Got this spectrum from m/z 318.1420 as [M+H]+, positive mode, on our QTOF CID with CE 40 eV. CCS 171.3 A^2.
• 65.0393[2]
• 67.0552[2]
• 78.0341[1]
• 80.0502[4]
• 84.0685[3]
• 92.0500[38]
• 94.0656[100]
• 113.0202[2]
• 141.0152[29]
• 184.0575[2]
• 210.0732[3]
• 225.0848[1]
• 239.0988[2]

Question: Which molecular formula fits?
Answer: C17H17F2N3O
Question: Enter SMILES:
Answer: O=C(c1cccc(F)c1F)N1CCN(Cc2cccnc2)CC1
